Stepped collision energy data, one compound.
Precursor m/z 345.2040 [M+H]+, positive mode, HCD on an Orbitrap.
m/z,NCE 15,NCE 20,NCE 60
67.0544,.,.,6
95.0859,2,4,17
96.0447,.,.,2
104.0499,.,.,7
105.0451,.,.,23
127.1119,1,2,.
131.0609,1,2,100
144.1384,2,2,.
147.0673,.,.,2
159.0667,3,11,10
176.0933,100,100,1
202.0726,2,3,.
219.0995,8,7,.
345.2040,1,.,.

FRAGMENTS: 176.0933 C8H10N5+, 159.0667 C8H7N4+, 105.0451 C6H5N2+, 95.0859 C7H11+
FORMULA: C17H24N6O2
SMILES: COCCC1(NC(=O)NCc2nc(-c3ccccn3)n[nH]2)CCCC1
